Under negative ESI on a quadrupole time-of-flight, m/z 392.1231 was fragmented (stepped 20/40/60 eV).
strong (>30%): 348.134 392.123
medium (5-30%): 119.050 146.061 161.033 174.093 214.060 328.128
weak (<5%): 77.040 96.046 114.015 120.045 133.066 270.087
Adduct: [M-H]-
Candidate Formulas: C19H18F3N3O3 (+0.9 ppm), C9H22ClF2N9O2S (+7.6 ppm), C16H28Cl2F3NS (+8.2 ppm); 139 CHNOPSFCl formulas within 10 ppm
Formula: C19H18F3N3O3
Fragments: 348.134 C18H17F3N3O-, 174.093 C11H12NO-, 161.033 C6H4F3N2-
Smiles: O=C(O)c1ccc(C(=O)NC2CCN(c3ccc(C(F)(F)F)cn3)CC2)cc1
Name: 4-({1-[5-(trifluoromethyl)pyridin-2-yl]piperidin-4-yl}carbamoyl)benzoic acid
